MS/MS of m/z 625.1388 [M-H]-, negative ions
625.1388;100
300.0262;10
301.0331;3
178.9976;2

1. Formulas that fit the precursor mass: C34H31N2O4PS2 (-0.3 ppm), C32H23F5N2O6 (-2.5 ppm), C27H30O17 (-3.6 ppm), C33H28ClN4O5P (-4.0 ppm); 558 CHNOPSFCl formulas within 5 ppm
2. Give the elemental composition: C27H30O17
3. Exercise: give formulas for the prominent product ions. 301.0331 C15H9O7-; 300.0262 C15H8O7-
4. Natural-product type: Shikimates and Phenylpropanoids > Flavonoids
5. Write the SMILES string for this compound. O=c1c(OC2OC(CO)C(O)C(O)C2OC2OC(CO)C(O)C(O)C2O)c(-c2ccc(O)c(O)c2)oc2cc(O)cc(O)c12
6. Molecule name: Baimaside
7. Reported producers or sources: Equisetum arvense, Warburgia stuhlmannii, Thevetia peruviana and 13 more
8. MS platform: Orbitrap ID-X
9. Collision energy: 20% (normalized)
